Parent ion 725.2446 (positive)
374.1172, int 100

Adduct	[2M+Na]+
Formula	C21H18FNO3
Rdbe	13
Instrument	Bruker timsTOF Pro 2
Collision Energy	20/40/60 eV combined
Ccs	258.0
